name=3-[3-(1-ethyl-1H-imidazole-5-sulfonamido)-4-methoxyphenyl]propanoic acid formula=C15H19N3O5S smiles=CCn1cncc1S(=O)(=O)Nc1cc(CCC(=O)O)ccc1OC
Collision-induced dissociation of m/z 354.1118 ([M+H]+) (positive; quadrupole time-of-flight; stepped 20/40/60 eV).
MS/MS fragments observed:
77.039: 5 C6H5+, 91.055: 4 C7H7+, 97.077: 12 C5H9N2+, 104.050: 6 C7H6N+, 106.066: 32 C7H8N+, 107.061: 7, 120.081: 11 C8H10N+, 134.060: 54 C8H8NO+, 136.076: 13 C8H10NO+, 140.071: 7, 148.076: 6 C9H10NO+, 161.038: 11, 162.054: 7 C9H8NO2+, 177.079: 18 C10H11NO2+, 180.066: 27 C9H10NO3+, 194.082: 7 C10H12NO3+, 195.090: 71, 294.092: 9 C13H16N3O3S+, 336.102: 13 C15H18N3O4S+, 354.113: 100 C15H20N3O5S+
Collision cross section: 173.2
